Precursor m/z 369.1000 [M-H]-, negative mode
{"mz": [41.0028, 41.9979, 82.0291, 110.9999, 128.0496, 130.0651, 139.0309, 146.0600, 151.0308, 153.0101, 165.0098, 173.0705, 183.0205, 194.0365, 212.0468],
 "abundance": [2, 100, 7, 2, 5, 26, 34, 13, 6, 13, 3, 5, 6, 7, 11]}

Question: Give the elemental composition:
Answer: C20H19ClN2O3
Question: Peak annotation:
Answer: 212.0468 C10H11ClNO2-, 194.0365 C10H9ClNO-, 173.0705 C10H9N2O-, 146.0600 C9H8NO-, 130.0651 C9H8N-, 128.0496 C9H6N-, 82.0291 C4H4NO-, 41.9979 CNO-
Question: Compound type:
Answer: Amino acids, peptides, and analogues
Question: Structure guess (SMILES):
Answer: O=C(O)CC(CNC(=O)Cc1c[nH]c2ccccc12)c1ccc(Cl)cc1
Question: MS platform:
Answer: Orbitrap ID-X
Question: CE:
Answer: NCE 60%
